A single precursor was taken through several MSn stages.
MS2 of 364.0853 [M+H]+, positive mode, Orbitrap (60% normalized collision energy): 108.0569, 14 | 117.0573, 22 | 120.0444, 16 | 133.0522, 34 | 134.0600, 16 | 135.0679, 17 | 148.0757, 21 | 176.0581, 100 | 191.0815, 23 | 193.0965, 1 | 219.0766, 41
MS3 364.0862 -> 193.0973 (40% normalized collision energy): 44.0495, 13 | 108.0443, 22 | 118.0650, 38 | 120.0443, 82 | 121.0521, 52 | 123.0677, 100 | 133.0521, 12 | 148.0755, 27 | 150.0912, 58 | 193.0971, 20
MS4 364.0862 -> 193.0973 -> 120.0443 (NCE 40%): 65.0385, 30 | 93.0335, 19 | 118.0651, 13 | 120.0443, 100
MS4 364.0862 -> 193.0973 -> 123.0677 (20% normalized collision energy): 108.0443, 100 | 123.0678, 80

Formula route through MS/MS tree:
C17H16ClFN3O3+ -(C7H3ClFNO)-> C10H13N2O2+ -(C3H7NO)-> C7H6NO+
C17H16ClFN3O3+ -(C7H3ClFNO)-> C10H13N2O2+ -(C3H4NO)-> C7H9NO+
FORMULA: C17H15ClFN3O3
SMILES: COc1ccc(C(=O)Nc2cccc(F)c2Cl)cc1N1CCNC1=O
